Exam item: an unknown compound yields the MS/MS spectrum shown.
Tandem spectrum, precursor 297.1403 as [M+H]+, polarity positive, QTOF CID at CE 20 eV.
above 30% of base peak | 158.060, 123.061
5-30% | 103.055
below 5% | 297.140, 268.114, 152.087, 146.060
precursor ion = C18H18FN2O+
formula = C18H17FN2O
rdbe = 11
smiles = c1cc(F)c(C)cc1CNCc1ncc(-c2ccccc2)o1
